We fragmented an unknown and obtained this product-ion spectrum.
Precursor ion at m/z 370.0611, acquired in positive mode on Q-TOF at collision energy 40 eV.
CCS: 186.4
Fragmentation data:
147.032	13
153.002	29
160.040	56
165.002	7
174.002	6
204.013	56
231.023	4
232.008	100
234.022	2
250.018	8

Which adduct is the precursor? [M+H]+
Formula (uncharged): C16H11N5O4S
Annotation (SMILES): Cc1nc(Cc2noc(-c3csc(-c4ccc5c(c4)OCO5)n3)n2)no1
